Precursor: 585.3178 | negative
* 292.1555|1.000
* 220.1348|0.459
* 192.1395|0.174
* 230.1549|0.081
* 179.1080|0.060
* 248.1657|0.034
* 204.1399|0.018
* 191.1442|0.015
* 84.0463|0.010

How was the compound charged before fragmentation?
[2M-H]-
Proposed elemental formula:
C16H23NO4
Putative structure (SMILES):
O=C(N1CC(O)CC1C(=O)O)C12CC3CC(CC(C3)C1)C2
Name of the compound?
(2S,4R)-1-(adamantane-1-carbonyl)-4-hydroxypyrrolidine-2-carboxylic acid
Which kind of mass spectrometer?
Bruker timsTOF Pro 2
Collision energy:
60 eV
Collision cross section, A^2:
238.5
